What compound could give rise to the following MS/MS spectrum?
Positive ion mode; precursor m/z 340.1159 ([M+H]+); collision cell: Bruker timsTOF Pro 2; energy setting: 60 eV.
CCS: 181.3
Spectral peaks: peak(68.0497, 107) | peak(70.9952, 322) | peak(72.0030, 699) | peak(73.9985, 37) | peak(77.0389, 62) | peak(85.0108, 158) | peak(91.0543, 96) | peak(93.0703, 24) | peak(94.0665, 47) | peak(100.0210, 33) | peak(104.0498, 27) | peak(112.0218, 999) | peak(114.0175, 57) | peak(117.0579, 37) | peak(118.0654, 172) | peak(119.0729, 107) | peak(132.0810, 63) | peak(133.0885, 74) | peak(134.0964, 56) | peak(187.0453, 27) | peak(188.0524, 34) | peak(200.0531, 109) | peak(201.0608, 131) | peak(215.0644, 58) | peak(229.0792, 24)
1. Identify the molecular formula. C15H21N3O2S2
2. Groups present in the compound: aniline nitrogen, sulfonamide, benzene ring, thiazole
3. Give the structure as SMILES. Cc1csc(CN(C)S(=O)(=O)c2ccc(C)c(N(C)C)c2)n1
4. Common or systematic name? 3-(dimethylamino)-N,4-dimethyl-N-[(4-methyl-1,3-thiazol-2-yl)methyl]benzene-1-sulfonamide
